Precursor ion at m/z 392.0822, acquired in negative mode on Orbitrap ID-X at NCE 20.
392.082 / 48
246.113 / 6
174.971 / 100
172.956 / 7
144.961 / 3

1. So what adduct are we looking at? [M-H]-
2. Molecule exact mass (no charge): 393.0898
3. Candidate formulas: C20H21Cl2NO3 (-0.9 ppm), C11H25ClN3O6PS (+1.2 ppm), C12H18F3NO10 (+3.0 ppm), C14H10F3N9O2 (-3.8 ppm); 77 CHNOPSFCl formulas within 5 ppm
4. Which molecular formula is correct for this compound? C20H21Cl2NO3
5. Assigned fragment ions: 246.113 C14H16NO3-, 174.971 C7H5Cl2O-, 172.956 C7H3Cl2O-
6. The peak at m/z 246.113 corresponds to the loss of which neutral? C6H4Cl2
7. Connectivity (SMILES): O=C(NCC1(c2ccccc2)CCOCC1)C(O)c1cc(Cl)cc(Cl)c1
